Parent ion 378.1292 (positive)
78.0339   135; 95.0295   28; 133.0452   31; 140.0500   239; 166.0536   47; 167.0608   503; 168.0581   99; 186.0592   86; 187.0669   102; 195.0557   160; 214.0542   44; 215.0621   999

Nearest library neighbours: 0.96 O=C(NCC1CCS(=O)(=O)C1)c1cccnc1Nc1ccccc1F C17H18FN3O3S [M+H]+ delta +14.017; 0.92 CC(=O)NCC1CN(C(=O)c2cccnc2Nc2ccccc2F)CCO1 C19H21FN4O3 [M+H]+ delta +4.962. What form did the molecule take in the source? [M+H]+. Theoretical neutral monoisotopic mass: 377.1209. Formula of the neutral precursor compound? C18H20FN3O3S. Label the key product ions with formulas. 215.0621 C12H8FN2O+, 195.0557 C12H7N2O+, 167.0608 C11H7N2+. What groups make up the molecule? amide, sulfone, aniline nitrogen, benzene ring, pyridine, aryl fluoride. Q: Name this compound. 4-{2-[(2-fluorophenyl)amino]pyridine-3-carbonyl}-2,2-dimethyl-1lambda6-thiomorpholine-1,1-dione. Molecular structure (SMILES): CC1(C)CN(C(=O)c2cccnc2Nc2ccccc2F)CCS1(=O)=O. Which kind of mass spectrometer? Bruker timsTOF Pro 2. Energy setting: 60 eV. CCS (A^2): 186.3.
